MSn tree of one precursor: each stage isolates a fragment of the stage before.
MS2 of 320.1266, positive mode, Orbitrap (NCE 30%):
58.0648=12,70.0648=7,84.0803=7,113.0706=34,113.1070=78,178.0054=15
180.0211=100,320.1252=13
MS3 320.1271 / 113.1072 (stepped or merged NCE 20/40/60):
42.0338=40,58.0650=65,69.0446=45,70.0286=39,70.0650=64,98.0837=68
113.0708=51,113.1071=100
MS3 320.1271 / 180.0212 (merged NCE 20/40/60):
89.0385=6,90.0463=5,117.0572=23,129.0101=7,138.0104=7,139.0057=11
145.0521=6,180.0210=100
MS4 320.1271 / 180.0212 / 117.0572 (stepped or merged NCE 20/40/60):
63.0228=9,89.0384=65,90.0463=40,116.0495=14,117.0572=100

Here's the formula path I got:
C15H19ClN5O+, minus C9H6ClN3O gives C6H13N2+
Question: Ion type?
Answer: [M+H]+
Question: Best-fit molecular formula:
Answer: C15H18ClN5O
Question: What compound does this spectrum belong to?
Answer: 1-[1-(3-chlorophenyl)-1H-1,2,3-triazole-4-carbonyl]-4-methyl-1,4-diazepane
Question: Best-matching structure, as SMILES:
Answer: CN1CCCN(C(=O)c2cn(-c3cccc(Cl)c3)nn2)CC1
